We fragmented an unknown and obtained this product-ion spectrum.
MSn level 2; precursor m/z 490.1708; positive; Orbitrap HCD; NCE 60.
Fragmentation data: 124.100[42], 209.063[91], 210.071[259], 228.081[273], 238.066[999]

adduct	[M+H]+
formula	C26H24FN5O2S
smiles	O=C(c1ccc2c(ccn2-c2ccc(F)cc2)c1)N1CC(N2CCN(C(=O)c3nccs3)CC2)C1
